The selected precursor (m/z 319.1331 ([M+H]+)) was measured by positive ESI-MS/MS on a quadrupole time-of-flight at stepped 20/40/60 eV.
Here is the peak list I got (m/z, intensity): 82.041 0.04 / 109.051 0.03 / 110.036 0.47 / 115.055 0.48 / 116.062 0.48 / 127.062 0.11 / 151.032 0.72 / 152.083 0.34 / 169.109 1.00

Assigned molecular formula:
C16H19ClN4O
Elucidated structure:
CC(C)n1ccc(NC(=O)NC2CCc3c(Cl)cccc32)n1
